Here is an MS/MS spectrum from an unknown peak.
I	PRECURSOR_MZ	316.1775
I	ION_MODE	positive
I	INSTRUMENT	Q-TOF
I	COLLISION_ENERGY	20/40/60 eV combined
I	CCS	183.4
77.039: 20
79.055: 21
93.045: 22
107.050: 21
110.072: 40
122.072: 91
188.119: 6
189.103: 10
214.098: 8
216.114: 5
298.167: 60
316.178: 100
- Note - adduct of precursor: [M+H]+
- What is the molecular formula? C16H21N5O2
- Canonical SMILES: Cc1cnc(NCC2CC(c3nc(C4CC4)no3)CC2O)nc1
- So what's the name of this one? (1R,2R,4S)-4-(3-cyclopropyl-1,2,4-oxadiazol-5-yl)-2-{[(5-methylpyrimidin-2-yl)amino]methyl}cyclopentan-1-ol
